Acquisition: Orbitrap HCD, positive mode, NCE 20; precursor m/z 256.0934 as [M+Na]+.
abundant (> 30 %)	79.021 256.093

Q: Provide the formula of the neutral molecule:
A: C13H15NO3
Q: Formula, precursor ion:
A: C13H15NNaO3+
